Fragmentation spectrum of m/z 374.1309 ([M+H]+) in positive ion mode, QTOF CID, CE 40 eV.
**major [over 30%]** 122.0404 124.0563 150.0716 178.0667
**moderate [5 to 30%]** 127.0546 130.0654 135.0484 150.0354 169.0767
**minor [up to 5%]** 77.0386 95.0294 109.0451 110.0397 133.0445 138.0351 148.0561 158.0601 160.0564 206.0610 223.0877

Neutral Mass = 373.1227
Formula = C22H16FN3O2
Precursor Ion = C22H17FN3O2+
Fragments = 178.0667 C10H9FNO+, 150.0716 C9H9FN+, 127.0546 C10H7+, 124.0563 C7H7FN+, 122.0404 C7H5FN+
Groups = lactam; benzene ring; aryl fluoride
Name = 1-(2-fluorophenyl)-4-[3-(naphthalen-2-yl)-1,2,4-oxadiazol-5-yl]pyrrolidin-2-one
Smiles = O=C1CC(c2nc(-c3ccc4ccccc4c3)no2)CN1c1ccccc1F
